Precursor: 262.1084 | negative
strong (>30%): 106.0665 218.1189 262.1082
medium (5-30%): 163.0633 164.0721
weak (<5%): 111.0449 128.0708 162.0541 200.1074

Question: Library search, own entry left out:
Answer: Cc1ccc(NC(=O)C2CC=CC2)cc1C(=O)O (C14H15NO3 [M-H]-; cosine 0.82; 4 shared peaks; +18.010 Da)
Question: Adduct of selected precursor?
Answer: [M-H]-
Question: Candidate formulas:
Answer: C14H17NO4 (-0.3 ppm), C12H22FNS2 (-8.0 ppm), C12H14FN5O (-9.7 ppm), C10H13N7O2 (+9.9 ppm); 16 CHNOPSFCl formulas within 10 ppm
Question: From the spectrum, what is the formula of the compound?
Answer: C14H17NO4
Question: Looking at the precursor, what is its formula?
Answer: C14H16NO4-
Question: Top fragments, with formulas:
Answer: 218.1189 C13H16NO2-, 163.0633 C9H9NO2-, 106.0665 C7H8N-
Question: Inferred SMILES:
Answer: Cc1ccc(C(=O)O)cc1NC(=O)COCC1CC1
Question: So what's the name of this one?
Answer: 3-[2-(cyclopropylmethoxy)acetamido]-4-methylbenzoic acid
Question: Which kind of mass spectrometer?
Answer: Bruker timsTOF Pro 2
Question: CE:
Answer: 20 eV
Question: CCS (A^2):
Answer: 167.8
